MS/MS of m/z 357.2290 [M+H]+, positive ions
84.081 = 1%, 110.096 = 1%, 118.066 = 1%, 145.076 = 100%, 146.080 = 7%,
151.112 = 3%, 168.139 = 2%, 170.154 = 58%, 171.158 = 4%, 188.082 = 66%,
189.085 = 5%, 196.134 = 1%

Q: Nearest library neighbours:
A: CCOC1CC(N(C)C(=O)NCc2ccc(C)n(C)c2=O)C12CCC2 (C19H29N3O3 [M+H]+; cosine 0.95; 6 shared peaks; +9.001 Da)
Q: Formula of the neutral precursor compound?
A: C20H28N4O2
Q: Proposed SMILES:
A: Cc1cccc2[nH]c(CNC(=O)N3CCCC(C4CCCCO4)C3)nc12
Q: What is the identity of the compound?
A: N-[(4-methyl-1H-1,3-benzodiazol-2-yl)methyl]-3-(oxan-2-yl)piperidine-1-carboxamide
Q: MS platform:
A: Bruker timsTOF Pro 2
Q: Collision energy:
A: 40 eV
Q: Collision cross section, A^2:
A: 193.3
